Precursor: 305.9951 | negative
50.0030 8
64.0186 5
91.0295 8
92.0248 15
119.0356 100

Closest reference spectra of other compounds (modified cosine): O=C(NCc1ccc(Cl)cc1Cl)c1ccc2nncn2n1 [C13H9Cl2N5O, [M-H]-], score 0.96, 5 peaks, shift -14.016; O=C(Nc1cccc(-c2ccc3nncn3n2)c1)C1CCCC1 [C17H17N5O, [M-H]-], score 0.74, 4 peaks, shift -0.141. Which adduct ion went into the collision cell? [M-H]-. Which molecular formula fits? C12H7Cl2N5O. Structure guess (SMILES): O=C(Nc1ccc(Cl)c(Cl)c1)c1ccc2nncn2n1. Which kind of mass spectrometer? Orbitrap ID-X. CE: NCE 60%.
